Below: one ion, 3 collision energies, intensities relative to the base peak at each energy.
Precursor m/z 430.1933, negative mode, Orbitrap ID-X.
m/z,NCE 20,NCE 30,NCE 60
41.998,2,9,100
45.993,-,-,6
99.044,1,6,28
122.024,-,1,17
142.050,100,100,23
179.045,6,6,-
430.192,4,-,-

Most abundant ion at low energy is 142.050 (C6H8NO3-); at high energy it is 41.998 (CNO-).
Question: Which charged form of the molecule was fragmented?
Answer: [M-H]-
Question: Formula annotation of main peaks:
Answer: 142.050 C6H8NO3-, 41.998 CNO-
Question: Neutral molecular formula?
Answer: C23H27F2N3O3
Question: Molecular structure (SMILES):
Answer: CC(C)C(NC(=O)N1CCN(C(c2ccc(F)cc2)c2ccc(F)cc2)CC1)C(=O)O
Question: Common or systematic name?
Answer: N-({4-[bis(4-fluorophenyl)methyl]piperazin-1-yl}carbonyl)-L-valine
